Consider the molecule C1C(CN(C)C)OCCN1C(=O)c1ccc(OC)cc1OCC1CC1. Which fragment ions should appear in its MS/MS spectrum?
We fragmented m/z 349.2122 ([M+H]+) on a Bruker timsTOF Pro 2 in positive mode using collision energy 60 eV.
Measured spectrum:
Peak m/z: 95.0499 108.0213 121.0654 123.0447 135.0444 151.0394 163.0393
int: 20 7 4 5 3 100 2
label: [C6H7O+] [C6H4O2+] [C8H9O+] [C7H7O2+] [C8H7O2+] [C8H7O3+] [C9H7O3+]
CCS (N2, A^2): 183.7
